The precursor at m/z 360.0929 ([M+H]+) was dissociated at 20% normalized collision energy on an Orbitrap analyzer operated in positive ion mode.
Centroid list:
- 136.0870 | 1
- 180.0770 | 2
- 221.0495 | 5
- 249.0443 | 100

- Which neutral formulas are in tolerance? C16H14FN5O2S (+1.1 ppm), C9H22N5O4PS2 (+1.5 ppm), C11H15ClFN9S (+3.5 ppm), C15H19ClFN3O2S (-4.0 ppm), C11H20ClF5NO2P (+4.4 ppm); 51 CHNOPSFCl formulas within 5 ppm
- Best-fit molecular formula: C16H14FN5O2S
- Proposed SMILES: Cc1nc2nc(SCC(=O)Nc3ccc(F)cc3)[nH]c(=O)c2nc1C
